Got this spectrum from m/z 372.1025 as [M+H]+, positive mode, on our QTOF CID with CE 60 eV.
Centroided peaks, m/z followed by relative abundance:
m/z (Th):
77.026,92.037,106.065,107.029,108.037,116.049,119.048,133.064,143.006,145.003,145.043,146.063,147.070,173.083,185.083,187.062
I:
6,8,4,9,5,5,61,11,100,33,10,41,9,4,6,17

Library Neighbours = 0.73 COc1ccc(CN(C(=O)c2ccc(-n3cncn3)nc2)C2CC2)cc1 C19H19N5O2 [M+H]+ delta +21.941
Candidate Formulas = C12H23Cl2N5O2S (+0.7 ppm), C18H15ClFN5O (+0.8 ppm), C18H17F4NOS (-4.0 ppm), C10H22Cl2F3N5S (+7.3 ppm), C9H16F3N9S2 (+8.1 ppm); 125 CHNOPSFCl formulas within 10 ppm
Formula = C18H15ClFN5O
Smiles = O=C(c1ccnc(-n2cncn2)c1)N(Cc1c(F)cccc1Cl)C1CC1
